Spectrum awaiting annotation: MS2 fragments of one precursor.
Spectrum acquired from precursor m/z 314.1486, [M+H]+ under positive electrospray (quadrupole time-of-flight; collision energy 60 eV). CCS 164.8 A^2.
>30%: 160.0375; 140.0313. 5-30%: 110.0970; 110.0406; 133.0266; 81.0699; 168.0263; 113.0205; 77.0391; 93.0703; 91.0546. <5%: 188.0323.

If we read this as [M+H]+, the neutral should be 314.1486 - 1.0073 = 313.1413 Da.
Formula: C15H18F3N3O, +3.6 ppm, RDBE 7 (one of 34 candidates at 10 ppm).
Sub-formulas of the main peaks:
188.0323 C8H5F3NO+, loss of C7H14N2
168.0263 C8H4F2NO+, loss of C7H15FN2
160.0375 C7H5F3N+, loss of C8H14N2O
110.0970 C7H12N+, loss of C8H7F3N2O
110.0406 C6H5FN+, loss of C9H14F2N2O
93.0703 C7H9+, loss of C8H10F3N3O
91.0546 C7H7+, loss of C8H12F3N3O
81.0699 C6H9+, loss of C9H10F3N3O
77.0391 C6H5+, loss of C9H14F3N3O
Result: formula C15H18F3N3O, SMILES C(F)(F)(F)c1cccc(CC(=O)N2CC3CCCC3(N)C2)n1
